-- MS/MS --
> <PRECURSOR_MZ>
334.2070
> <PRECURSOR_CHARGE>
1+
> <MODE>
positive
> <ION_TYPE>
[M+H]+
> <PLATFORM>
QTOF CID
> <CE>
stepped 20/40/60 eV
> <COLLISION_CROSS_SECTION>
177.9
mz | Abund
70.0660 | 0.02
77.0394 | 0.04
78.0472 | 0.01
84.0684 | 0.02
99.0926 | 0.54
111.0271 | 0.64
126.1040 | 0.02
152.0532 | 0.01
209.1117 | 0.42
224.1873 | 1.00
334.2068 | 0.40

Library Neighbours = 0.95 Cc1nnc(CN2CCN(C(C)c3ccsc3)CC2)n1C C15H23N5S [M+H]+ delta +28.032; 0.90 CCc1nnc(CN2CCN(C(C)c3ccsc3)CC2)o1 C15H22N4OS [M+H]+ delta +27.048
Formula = C17H27N5S
Fragments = 224.1873 C11H22N5+; 209.1117 C11H17N2S+; 111.0271 C6H7S+; 99.0926 C5H11N2+
Smiles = CCCn1c(C)nnc1CN1CCN(C(C)c2ccsc2)CC1
